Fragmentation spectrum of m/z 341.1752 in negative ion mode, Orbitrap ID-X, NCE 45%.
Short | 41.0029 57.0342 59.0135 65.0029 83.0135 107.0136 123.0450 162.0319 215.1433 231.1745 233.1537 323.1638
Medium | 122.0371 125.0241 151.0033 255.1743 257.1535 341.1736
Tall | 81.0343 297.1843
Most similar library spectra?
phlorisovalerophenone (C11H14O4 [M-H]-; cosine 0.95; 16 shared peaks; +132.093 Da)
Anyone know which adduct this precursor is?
[M-H]-
Suggest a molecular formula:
C21H26O4
Can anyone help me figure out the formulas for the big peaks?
297.1843 C20H25O2-; 151.0033 C7H3O4-; 125.0241 C6H5O3-; 122.0371 C7H6O2-; 81.0343 C5H5O-
m/z 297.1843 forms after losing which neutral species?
CO2
Molecule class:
Organic oxygen compounds > Organooxygen compounds > Carbonyl compounds
What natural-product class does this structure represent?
Polyketides / Phloroglucinols
Deduced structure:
O=C(CCCCCCCCc1ccccc1)c1c(O)cc(O)cc1O
Compound:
9-phenyl-1-(2,4,6-trihydroxyphenyl)nonan-1-one
What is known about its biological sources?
Knema austrosiamensis, Horsfieldia glabra
